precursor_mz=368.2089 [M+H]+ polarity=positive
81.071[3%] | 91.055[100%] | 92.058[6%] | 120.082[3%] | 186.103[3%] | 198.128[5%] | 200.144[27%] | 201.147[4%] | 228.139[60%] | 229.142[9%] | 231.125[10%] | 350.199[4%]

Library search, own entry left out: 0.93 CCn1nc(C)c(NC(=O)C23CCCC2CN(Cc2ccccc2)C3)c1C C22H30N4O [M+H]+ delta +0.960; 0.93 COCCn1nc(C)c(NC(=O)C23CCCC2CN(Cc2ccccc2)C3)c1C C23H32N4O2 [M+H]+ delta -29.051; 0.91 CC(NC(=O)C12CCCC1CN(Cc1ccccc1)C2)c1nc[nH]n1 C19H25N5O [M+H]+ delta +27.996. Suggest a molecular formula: C20H25N5O2. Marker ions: 91.055 = benzyl/tropylium. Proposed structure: NC(=O)Cn1cc(NC(=O)C23CCCC2CN(Cc2ccccc2)C3)cn1. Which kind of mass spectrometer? Bruker timsTOF Pro 2. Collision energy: 40 eV. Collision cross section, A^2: 197.7.
